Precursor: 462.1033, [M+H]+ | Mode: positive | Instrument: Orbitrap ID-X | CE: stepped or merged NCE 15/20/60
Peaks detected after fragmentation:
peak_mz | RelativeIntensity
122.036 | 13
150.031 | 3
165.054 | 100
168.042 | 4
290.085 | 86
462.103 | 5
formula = C22H23NO6S2
smiles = c1(C(=O)NCC(c2cccs2)S(=O)(=O)c2ccc(OC)cc2)cccc(OC)c1OC
